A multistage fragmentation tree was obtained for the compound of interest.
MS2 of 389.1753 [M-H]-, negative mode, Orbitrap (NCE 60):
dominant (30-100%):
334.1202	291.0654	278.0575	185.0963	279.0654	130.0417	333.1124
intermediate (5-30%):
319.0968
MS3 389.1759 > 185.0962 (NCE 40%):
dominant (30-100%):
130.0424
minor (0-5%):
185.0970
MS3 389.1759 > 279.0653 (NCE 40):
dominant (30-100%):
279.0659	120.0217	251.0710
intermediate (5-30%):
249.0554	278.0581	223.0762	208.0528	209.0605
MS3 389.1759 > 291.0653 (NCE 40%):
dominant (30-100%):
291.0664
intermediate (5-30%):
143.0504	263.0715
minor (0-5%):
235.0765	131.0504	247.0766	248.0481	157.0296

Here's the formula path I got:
C25H25O4- -(C12H12O3)-> C13H13O-
C25H25O4- -(C8H14)-> C17H11O4-
formula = C25H26O4
name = Licoflavone B
smiles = CC(C)=CCc1cc(-c2cc(=O)c3cc(CC=C(C)C)c(O)cc3o2)ccc1O
